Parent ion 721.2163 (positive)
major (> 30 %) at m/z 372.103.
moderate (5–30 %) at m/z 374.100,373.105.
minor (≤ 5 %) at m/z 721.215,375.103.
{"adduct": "[2M+Na]+", "neutral_mass": "349.1130", "formula": "C13H23N3O4S2", "rdbe": "4", "instrument": "Bruker timsTOF Pro 2", "collision_energy": "20/40/60 eV combined", "ccs": "257.7"}
